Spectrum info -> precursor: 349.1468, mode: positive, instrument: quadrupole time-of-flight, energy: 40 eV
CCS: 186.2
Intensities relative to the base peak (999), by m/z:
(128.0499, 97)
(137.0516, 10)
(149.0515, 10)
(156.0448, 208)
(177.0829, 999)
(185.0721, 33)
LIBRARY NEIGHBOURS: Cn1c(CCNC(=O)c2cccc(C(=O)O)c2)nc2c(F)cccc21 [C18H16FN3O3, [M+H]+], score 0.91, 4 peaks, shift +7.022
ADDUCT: [M+H]+
CANDIDATE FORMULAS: C14H22ClF5N2 (+1.0 ppm), C20H17FN4O (+2.5 ppm), C14H24F4O3S (+3.7 ppm), C11H23ClF2N4O4 (+5.6 ppm), C11H21ClN8O3 (-8.6 ppm); 72 CHNOPSFCl formulas within 10 ppm
FORMULA: C20H17FN4O
RDBE: 14
SMILES: c12ccc(C(=O)NCCc3nc4c(F)cccc4n3C)cc1cccn2
